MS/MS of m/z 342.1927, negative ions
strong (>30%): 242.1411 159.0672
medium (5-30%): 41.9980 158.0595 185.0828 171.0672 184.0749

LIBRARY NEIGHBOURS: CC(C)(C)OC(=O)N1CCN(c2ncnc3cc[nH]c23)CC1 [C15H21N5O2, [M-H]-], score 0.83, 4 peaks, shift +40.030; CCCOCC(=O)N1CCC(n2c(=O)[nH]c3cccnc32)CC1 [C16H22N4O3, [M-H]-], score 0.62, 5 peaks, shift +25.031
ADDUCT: [M-H]-
CANDIDATE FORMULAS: C17H29NO6 (+1.4 ppm), C15H31F2NO3S (+2.1 ppm), C18H25N5O2 (-2.5 ppm); 15 CHNOPSFCl formulas within 5 ppm
FORMULA: C18H25N5O2
SMILES: C1CCN(c2cc(-c3ccncc3)[nH]n2)CCN1C(=O)OC(C)(C)C
INSTRUMENT: Orbitrap ID-X
COLLISION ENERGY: NCE 60
